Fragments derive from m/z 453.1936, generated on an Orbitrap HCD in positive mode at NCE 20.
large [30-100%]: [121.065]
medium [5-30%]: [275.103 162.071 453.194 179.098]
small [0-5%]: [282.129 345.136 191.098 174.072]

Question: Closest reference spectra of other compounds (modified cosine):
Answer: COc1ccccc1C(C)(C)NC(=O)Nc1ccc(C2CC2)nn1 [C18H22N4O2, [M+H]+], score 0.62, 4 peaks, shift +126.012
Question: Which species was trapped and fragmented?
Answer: [M+H]+
Question: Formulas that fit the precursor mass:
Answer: C24H25FN4O4 (+0.8 ppm), C19H34ClF4O3P (-1.5 ppm), C18H32F4O6S (+1.7 ppm), C18H35F3O5S2 (-3.3 ppm), C17H33F4N2O3PS (-5.0 ppm); 109 CHNOPSFCl formulas within 5 ppm
Question: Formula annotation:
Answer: C24H25FN4O4
Question: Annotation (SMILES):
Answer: COc1ccccc1CN1C(=O)NC(CCC(=O)NCCc2c[nH]c3ccc(F)cc23)C1=O
